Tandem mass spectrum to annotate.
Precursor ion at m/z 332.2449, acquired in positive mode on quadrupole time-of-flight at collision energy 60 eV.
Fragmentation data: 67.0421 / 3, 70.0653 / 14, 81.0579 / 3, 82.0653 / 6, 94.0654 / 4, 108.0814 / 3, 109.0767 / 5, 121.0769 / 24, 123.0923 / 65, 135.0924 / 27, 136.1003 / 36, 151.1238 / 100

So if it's [M+H]+, the molecule itself is 332.2449 - 1.0073 = 331.2376 Da.
10 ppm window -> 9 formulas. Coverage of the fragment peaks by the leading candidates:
C18H29N5O +1.2 ppm, 100%
C15H30FN5O2 -2.2 ppm, 83%
C16H34N3O2P -3.7 ppm, 83%
C15H33N5OS -8.9 ppm, 83%
C18H29N5O was retained as the molecular formula: +1.2 ppm, RDBE 7, best fragment agreement.
Major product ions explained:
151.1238 C9H15N2+, loss of C9H15N3O
136.1003 C8H12N2+, loss of C10H18N3O
135.0924 C8H11N2+, loss of C10H19N3O
123.0923 C7H11N2+, loss of C11H19N3O
121.0769 C7H9N2+, loss of C11H21N3O
109.0767 C6H9N2+, loss of C12H21N3O
94.0654 C6H8N+, loss of C12H22N4O
82.0653 C5H8N+, loss of C13H22N4O
70.0653 C4H8N+, loss of C14H22N4O
Each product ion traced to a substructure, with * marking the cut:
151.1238 *Cc1c(CC)nn(C)c1CC
136.1003 *c1c(CC)nn(C)c1CC
135.0924 *c1c(CC)nn(C)c1CC
Note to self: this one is CCc1nn(C)c(CC)c1CNC1CCCOC1c1nccn1C, C18H29N5O.
